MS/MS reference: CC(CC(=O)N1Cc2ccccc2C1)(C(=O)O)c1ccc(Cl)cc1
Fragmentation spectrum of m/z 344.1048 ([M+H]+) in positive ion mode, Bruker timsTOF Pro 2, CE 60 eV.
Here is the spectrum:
91.0550 100 C7H7+
93.0703 3 C7H9+
101.0395 2 C8H5+
103.0551 5 C8H7+
116.0501 3 C8H6N+
117.0581 42 C8H7N+
118.0660 79 C8H8N+
119.0518 54 C8H7O+
120.0813 5 C8H10N+
128.0503 17 C9H6N+
146.0608 86 C9H8NO+
155.0263 3 C8H8ClO+
CCS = 173.8
